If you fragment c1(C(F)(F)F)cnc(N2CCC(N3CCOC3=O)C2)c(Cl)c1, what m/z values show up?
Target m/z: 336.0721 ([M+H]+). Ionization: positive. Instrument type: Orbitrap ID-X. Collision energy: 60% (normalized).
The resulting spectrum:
42.0336 ... 0.05, 55.0539 ... 0.07, 68.0491 ... 0.18, 84.0803 ... 0.06, 178.0051 ... 0.06, 197.9925 ... 0.24, 206.9930 ... 0.06, 209.0085 ... 1.00, 213.0633 ... 0.08, 221.0086 ... 0.16, 225.0034 ... 0.05, 232.0132 ... 0.07, 234.0165 ... 0.14, 247.0241 ... 0.07, 249.0398 ... 0.42, 290.0302 ... 0.05
